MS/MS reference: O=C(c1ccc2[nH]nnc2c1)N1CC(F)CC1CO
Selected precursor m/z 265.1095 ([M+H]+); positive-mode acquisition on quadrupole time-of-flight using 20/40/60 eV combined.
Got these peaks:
intense [30-100%]	90.034 / 102.072 / 118.030 / 146.036
moderate [5-30%]	265.111
faint [0-5%]	82.066 / 219.094 / 247.101
